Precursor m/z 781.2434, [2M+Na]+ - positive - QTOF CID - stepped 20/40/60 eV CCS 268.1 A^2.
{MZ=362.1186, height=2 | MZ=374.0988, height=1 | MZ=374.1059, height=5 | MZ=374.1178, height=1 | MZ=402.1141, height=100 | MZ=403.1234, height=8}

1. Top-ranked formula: C17H16F3N5O2
